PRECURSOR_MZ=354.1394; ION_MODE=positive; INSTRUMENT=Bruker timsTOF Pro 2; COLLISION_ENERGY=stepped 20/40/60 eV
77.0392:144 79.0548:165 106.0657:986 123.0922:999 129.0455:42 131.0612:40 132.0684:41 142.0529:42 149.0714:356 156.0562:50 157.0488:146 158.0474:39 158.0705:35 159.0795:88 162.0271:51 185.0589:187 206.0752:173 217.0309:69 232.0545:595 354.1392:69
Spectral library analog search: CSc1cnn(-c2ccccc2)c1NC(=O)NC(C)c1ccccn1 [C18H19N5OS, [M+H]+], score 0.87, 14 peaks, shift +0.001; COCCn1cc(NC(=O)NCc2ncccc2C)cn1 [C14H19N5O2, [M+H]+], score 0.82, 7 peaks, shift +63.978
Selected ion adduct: [M+H]+
Candidate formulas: C14H27NO5S2 (-2.7 ppm), C18H19N5OS (+3.1 ppm), C14H19N5O6 (-4.0 ppm), C15H17F2N5O3 (+6.2 ppm), C18H16FN5O2 (+9.4 ppm); 69 CHNOPSFCl formulas within 10 ppm
Predicted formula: C18H19N5OS
Label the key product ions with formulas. 232.0545 C11H10N3OS+; 206.0752 C10H12N3S+; 185.0589 C10H7N3O+; 149.0714 C8H9N2O+; 123.0922 C7H11N2+; 106.0657 C7H8N+; 79.0548 C6H7+; 77.0392 C6H5+
Substructures: urea, thioether, benzene ring, pyridine, pyrazole
Structure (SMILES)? CSc1cnn(-c2ccccc2)c1NC(=O)NCc1cccc(C)n1
